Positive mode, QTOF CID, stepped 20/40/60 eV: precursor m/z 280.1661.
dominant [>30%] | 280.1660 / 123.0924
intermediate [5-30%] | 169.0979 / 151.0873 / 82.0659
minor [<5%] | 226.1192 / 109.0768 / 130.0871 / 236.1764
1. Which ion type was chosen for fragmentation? [M+H]+
2. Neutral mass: 279.1583
3. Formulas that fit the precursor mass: C14H21N3O3 (+1.9 ppm), C8H22N7O2P (+5.6 ppm), C12H18FN7 (-7.0 ppm); 10 CHNOPSFCl formulas within 10 ppm
4. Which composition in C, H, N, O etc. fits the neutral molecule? C14H21N3O3
5. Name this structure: 2-[N-(cyclopropylmethyl)-2-(1,3,5-trimethyl-1H-pyrazol-4-yl)acetamido]acetic acid
6. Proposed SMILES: Cc1nn(C)c(C)c1CC(=O)N(CC(=O)O)CC1CC1
